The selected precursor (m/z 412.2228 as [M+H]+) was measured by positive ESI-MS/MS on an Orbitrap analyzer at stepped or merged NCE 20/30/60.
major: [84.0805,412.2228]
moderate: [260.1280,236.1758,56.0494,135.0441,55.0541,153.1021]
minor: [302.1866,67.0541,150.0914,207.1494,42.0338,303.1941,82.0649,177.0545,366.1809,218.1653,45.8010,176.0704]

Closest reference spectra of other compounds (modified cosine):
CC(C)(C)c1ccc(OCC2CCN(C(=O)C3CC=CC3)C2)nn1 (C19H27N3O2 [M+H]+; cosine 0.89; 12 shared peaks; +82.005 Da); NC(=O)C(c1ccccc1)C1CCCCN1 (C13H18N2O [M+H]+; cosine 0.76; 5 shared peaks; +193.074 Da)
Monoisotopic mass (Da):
411.2158
Which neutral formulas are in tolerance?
C23H29N3O4 (-0.7 ppm), C17H38N3O2PS2 (+3.0 ppm), C16H26F5N7 (-3.6 ppm); 38 CHNOPSFCl formulas within 5 ppm
Molecular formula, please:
C23H29N3O4
Which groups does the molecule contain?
amide, benzene ring, pyrrolidine
Resolved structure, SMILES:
C1CC(COc2ccc(C(C)(C)C)nn2)CN1C(=O)CC1COc2ccccc2O1
